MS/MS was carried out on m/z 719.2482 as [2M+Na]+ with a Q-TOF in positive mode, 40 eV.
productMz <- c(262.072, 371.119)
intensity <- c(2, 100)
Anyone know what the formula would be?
C18H18F2N2O3
Precursor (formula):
C36H36F4N4NaO6+
